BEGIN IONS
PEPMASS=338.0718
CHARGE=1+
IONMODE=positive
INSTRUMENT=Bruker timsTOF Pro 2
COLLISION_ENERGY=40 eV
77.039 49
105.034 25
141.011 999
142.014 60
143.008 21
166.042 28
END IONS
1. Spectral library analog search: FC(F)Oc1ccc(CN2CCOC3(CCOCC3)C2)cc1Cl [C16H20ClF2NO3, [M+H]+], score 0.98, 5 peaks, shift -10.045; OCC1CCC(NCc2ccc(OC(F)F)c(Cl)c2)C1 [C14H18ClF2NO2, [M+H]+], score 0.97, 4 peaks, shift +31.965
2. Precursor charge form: [M+H]+
3. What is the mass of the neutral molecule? 337.0636
4. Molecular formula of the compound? C17H17Cl2NO2
5. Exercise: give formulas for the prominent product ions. 141.011 C7H6ClO+; 77.039 C6H5+
6. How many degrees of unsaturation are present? 9
7. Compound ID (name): 2-chloro-3-{[(2R)-2-(4-chlorophenyl)morpholin-4-yl]methyl}phenol
8. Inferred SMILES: Oc1cccc(CN2CCOC(c3ccc(Cl)cc3)C2)c1Cl
